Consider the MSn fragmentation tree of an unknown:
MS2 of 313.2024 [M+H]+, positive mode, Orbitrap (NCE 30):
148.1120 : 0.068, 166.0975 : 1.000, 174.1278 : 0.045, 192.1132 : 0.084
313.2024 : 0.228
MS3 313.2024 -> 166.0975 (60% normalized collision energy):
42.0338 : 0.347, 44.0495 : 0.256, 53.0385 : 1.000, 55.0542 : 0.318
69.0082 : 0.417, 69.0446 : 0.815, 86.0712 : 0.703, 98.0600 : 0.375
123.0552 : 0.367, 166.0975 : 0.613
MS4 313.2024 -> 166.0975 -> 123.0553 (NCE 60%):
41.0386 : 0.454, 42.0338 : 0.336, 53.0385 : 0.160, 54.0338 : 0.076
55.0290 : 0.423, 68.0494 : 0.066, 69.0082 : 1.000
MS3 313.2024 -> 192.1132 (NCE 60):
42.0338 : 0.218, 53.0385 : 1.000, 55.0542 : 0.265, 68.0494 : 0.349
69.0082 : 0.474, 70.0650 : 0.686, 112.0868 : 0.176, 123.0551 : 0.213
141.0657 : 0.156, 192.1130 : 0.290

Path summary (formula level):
C18H25N4O+ -(C10H13N)-> C8H12N3O+ -(C2H5N)-> C6H7N2O+
C18H25N4O+ -(C8H11N)-> C10H14N3O+
FORMULA: C18H24N4O
SMILES: Cc1ccc(C)c(N2CCN(c3nc(=O)c(C)c(C)[nH]3)CC2)c1
